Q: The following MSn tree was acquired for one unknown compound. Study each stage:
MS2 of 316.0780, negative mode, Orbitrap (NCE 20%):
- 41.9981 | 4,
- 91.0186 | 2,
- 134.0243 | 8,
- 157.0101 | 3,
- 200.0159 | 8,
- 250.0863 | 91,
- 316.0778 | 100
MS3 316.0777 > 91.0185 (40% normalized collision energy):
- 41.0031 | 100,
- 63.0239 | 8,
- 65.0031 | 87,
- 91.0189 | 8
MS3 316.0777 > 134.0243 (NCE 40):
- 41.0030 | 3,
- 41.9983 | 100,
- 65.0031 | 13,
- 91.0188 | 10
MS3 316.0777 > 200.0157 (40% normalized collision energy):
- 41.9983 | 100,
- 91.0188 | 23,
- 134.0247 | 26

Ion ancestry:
C17H12F2NO3- -(C11H9F2NO2)-> C6H3O-
C17H12F2NO3- -(C10H8F2O)-> C7H4NO2-
Question: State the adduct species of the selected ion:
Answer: [M-H]-
Question: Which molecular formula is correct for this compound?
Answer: C17H13F2NO3
Question: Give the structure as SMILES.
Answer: O=C(NC1Cc2ccccc2C1)c1ccc2c(c1)OC(F)(F)O2
